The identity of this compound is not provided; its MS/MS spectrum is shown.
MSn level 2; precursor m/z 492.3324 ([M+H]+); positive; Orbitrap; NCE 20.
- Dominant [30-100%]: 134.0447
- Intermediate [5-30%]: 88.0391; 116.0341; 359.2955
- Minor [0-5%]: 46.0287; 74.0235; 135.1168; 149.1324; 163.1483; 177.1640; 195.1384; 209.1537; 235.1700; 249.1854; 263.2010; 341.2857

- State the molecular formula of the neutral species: C28H45NO6
- Structural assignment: CC(CCC(=O)O)C1CCC2C3CCC4CC(OC(=O)C(N)CC(=O)O)CCC4(C)C3CCC12C
- What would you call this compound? alpha-2,3-sialyltransferase-IN-1
